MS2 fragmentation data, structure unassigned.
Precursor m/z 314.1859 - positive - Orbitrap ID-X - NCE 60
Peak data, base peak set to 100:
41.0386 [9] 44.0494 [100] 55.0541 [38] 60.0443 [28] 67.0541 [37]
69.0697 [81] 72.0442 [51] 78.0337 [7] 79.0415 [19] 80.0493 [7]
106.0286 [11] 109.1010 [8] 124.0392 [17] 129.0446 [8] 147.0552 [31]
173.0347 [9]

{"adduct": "[M+H]+", "formula": "C18H23N3O2", "groups": "amide; pyridine", "smiles": "CN(CCC1CCCCC1)C(=O)c1cc(-c2cccnc2)on1"}
